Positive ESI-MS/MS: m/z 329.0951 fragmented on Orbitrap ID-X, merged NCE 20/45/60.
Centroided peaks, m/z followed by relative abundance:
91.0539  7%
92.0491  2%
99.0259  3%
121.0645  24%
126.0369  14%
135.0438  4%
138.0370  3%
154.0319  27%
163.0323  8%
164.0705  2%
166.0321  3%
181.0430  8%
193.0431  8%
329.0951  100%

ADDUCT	[M+H]+
FORMULA	C17H16N2O3S
SMILES	COc1cccc(C(=O)Cn2cnc3sc(C)c(C)c3c2=O)c1
